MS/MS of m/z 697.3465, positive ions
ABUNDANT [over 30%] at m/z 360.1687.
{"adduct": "[2M+Na]+", "formula": "C20H23N3O2", "fragments": "360.1687 C20H23N3NaO2+", "instrument": "Bruker timsTOF Pro 2", "collision_energy": "40 eV", "ccs": "256.1"}
